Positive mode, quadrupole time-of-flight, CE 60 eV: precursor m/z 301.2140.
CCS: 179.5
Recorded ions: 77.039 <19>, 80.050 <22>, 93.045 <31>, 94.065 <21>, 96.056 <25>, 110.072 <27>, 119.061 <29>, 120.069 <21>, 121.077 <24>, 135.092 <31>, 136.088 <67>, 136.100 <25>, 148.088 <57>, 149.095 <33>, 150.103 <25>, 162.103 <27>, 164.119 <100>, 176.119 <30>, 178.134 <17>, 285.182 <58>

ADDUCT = [M+H]+
FORMULA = C16H24N6
SMILES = Cc1cc(N2CCC(c3cc(N)[nH]n3)CC2)nc(C(C)C)n1
